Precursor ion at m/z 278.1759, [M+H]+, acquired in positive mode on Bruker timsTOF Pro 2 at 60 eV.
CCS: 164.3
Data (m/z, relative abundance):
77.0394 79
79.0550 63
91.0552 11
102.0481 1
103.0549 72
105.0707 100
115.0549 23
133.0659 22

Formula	C16H23NO3
Smiles	CCc1ccccc1C(=O)NCC(CO)C1CCOC1
Name	2-ethyl-N-[3-hydroxy-2-(oxolan-3-yl)propyl]benzamide
